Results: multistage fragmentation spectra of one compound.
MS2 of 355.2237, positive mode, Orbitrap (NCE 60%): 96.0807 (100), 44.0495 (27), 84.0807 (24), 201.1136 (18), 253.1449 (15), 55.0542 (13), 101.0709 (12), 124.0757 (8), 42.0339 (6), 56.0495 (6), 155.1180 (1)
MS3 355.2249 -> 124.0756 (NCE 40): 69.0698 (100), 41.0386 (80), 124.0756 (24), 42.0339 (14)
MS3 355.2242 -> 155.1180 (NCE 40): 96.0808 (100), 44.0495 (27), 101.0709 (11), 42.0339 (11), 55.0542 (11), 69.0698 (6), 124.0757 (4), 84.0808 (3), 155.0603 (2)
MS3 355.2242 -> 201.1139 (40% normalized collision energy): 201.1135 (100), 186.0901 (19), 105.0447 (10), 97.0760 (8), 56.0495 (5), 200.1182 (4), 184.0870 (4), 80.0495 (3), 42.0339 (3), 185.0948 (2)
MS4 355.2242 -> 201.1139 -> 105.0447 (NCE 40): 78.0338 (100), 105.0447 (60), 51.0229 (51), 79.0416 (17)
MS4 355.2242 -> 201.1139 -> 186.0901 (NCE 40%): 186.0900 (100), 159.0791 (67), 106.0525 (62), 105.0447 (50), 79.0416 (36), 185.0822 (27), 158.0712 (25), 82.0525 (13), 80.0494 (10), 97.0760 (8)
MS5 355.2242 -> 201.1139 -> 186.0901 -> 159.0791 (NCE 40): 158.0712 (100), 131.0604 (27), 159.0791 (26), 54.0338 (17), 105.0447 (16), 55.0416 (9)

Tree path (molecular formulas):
C19H27N6O+ -(C12H17N5)-> C7H10NO+
C19H27N6O+ -(C11H12N4)-> C8H15N2O+
C19H27N6O+ -(C8H14N2O)-> C11H13N4+ -(C5H8N2)-> C6H5N2+
C19H27N6O+ -(C8H14N2O)-> C11H13N4+ -(CH3)-> C10H10N4+ -(CHN)-> C9H9N3+
PRECURSOR_TYPE: [M+H]+
Elemental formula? C19H26N6O
Translate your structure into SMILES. CCc1cc(NC2CCN(CC(=O)NC)CC2)nc(-c2ccncc2)n1
